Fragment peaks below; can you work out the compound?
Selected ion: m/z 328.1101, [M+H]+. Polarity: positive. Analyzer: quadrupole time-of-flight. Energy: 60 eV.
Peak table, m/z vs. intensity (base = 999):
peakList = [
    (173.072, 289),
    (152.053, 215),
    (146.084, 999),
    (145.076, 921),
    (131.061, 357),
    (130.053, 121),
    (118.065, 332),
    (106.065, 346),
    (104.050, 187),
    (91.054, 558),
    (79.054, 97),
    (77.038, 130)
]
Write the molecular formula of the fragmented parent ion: C17H15FN3O3+. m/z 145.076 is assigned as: C9H9N2+. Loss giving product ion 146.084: C8H5FNO3. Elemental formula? C17H14FN3O3. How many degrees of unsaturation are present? 12. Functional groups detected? carboxylic acid, amide, benzene ring, imidazole, aryl fluoride. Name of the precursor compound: 3-(1,2-dimethyl-1H-1,3-benzodiazole-5-amido)-4-fluorobenzoic acid. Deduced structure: Cc1nc2cc(C(=O)Nc3cc(C(=O)O)ccc3F)ccc2n1C.
